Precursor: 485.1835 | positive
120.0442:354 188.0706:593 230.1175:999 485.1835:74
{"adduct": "[M+H]+", "formula": "C27H24N4O5", "fragments": "230.1175 C14H16NO2+; 188.0706 C11H10NO2+", "smiles": "Cc1oc(-c2ccc(OC(C)C)cc2)nc1Cn1ccn2nc(-c3ccc4c(c3)OCO4)cc2c1=O", "instrument": "Orbitrap ID-X", "collision_energy": "merged NCE 20/30/60"}
